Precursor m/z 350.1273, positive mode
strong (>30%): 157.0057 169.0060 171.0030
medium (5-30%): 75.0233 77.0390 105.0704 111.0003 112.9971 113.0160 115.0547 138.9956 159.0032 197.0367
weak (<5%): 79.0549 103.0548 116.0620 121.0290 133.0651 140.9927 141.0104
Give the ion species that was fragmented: [M+H]+
Formula: C17H20ClN3O3
Which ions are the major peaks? 169.0060 C8H6ClO2+, 157.0057 C7H6ClO2+, 138.9956 C7H4ClO+, 111.0003 C6H4Cl+, 77.0390 C6H5+
Top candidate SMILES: OC1CC(NCc2cc(Cl)c3c(c2)OCCCO3)C1n1cccn1
Which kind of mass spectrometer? Bruker timsTOF Pro 2
Collision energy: 60 eV
CCS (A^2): 183.2
